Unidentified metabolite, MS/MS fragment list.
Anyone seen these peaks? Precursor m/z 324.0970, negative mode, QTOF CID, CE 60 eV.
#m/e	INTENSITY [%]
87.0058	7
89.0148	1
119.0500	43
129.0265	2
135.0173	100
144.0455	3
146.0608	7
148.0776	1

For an [M-H]- ion, the uncharged species has mass 324.0970 + 1.0073 = 325.1043 Da.
Of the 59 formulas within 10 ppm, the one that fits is C15H14F3N3O2 (+1.4 ppm, RDBE 9).
Subformula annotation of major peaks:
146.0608 C9H8NO-, loss of C6H5F3N2O
135.0173 C4H2F3N2-, loss of C11H11NO2
119.0500 C8H7O-, loss of C7H6F3N3O
Fragment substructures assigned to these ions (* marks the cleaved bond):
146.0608 *N1CCc2ccc(O)cc2C1
135.0173 *n1ccc(C(F)(F)F)n1
Answer: C15H14F3N3O2, O=C(Cn1ccc(C(F)(F)F)n1)N1CCc2ccc(O)cc2C1
